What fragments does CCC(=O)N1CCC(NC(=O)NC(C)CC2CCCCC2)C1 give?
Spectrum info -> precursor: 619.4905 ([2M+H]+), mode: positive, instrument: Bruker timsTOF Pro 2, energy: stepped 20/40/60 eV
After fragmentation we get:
x = 70.065, y = 21, label = C4H8N+
x = 87.092, y = 100, label = C4H11N2+
x = 143.118, y = 999, label = C7H15N2O+
x = 169.097, y = 23, label = C8H13N2O2+
x = 206.118, y = 102
x = 310.249, y = 762, label = C17H32N3O2+
CCS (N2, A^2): 253.5
